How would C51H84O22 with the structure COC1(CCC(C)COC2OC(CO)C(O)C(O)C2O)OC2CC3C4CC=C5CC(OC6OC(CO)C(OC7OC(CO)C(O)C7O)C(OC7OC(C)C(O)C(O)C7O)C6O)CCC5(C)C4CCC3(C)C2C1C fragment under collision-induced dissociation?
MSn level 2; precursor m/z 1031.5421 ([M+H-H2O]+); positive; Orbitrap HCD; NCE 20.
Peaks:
(71.049,79), (83.049,89), (85.028,259), (111.043,252), (129.054,334), (147.064,223), (153.054,91), (181.122,73), (239.091,446), (255.086,72), (257.101,249), (273.097,85), (275.112,191), (293.123,653), (309.119,96), (395.294,743), (413.305,999), (575.354,139), (721.415,166)
